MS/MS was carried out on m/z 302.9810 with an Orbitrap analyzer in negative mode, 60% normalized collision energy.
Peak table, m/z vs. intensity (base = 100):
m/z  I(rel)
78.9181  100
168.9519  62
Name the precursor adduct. [M-H]-. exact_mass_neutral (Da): 303.9881. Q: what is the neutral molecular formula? C10H13BrN2O2S. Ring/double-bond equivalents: 5. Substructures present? aniline nitrogen; sulfonamide; benzene ring; pyrrolidine; aryl bromide. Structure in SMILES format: O=S(=O)(Nc1ccc(Br)cc1)N1CCCC1.
